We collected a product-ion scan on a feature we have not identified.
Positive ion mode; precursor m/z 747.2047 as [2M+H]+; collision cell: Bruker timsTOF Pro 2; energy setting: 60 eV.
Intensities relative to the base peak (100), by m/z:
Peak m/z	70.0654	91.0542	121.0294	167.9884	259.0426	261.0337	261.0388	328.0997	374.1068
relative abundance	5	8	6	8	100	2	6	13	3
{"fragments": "328.0997 C18H18NO3S+; 259.0426 C14H11O3S+; 91.0542 C7H7+; 70.0654 C4H8N+", "diagnostic_ions": "91.0542 = benzyl/tropylium, 70.0654 = pyrrolinium (proline/pyrrolidine immonium)", "formula": "C19H19NO5S", "rdbe": "11", "smiles": "O=C(O)C1CCCN1C(=O)c1ccc(S(=O)(=O)Cc2ccccc2)cc1"}
